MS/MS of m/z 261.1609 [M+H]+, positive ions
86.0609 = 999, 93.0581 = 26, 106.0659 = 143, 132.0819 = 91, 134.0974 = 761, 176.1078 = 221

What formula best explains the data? C15H20N2O2
What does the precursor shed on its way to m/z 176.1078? C4H7NO
Suggested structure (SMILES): CC1Cc2ccccc2N1C(=O)CC1COCCN1
Instrument: Bruker timsTOF Pro 2
Which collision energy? 40 eV
